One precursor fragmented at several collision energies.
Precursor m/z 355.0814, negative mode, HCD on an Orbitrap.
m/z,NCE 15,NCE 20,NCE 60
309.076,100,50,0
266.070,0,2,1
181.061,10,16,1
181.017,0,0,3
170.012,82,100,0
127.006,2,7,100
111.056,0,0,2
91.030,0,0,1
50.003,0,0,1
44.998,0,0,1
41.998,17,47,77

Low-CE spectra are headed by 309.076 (C13H14ClN4O3-); high-CE spectra are headed by 127.006 (C5H4ClN2-).
Q: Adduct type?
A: [M+HCOO]-
Q: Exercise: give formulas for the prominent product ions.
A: 309.076 C13H14ClN4O3-; 181.061 C8H9N2O3-; 170.012 C6H5ClN3O-; 127.006 C5H4ClN2-; 41.998 CNO-
Q: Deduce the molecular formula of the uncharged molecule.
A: C13H15ClN4O3
Q: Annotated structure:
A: O=C1C(NC(=O)Nc2cncc(Cl)c2)CC(=O)N1C(C)C
